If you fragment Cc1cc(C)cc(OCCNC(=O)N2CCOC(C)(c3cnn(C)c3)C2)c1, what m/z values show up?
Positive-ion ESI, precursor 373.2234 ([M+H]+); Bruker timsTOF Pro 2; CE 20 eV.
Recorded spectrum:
strong (>30%): 182.130 [C9H16N3O+] 251.151 [C12H19N4O2+] 291.171 [C16H23N2O3+] 373.224 [C20H29N4O3+]
medium (5-30%): 100.076 [C5H10NO+] 169.098 [C8H13N2O2+] 208.109 [C10H14N3O2+]
weak (<5%): 166.123 [C10H16NO+]
